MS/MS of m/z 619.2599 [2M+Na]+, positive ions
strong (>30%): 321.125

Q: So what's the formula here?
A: C14H22N2O3S
Q: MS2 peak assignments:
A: 321.125 C14H22N2NaO3S+
Q: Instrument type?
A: Bruker timsTOF Pro 2
Q: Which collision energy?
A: 20/40/60 eV combined
Q: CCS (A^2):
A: 250.0
